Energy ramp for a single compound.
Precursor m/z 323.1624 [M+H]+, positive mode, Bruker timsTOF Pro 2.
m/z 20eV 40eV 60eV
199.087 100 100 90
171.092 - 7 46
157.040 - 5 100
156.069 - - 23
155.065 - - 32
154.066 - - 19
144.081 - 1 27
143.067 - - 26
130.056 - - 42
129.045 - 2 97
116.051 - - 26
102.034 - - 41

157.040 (C9H5N2O+) becomes the base peak at high energy, while 199.087 (C12H11N2O+) holds that role at low energy.
1. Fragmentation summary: 199.087 C12H11N2O+; 171.092 C11H11N2+; 157.040 C9H5N2O+; 156.069 C10H8N2+; 154.066 C11H8N+; 144.081 C10H10N+; 129.045 C8H5N2+; 102.034 C7H4N+
2. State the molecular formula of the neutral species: C17H18N6O
3. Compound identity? 3-cyano-N-(5-cyclopropyl-1H-1,2,4-triazol-3-yl)-4-(pyrrolidin-1-yl)benzamide
4. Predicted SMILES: N#Cc1cc(C(=O)Nc2n[nH]c(C3CC3)n2)ccc1N1CCCC1
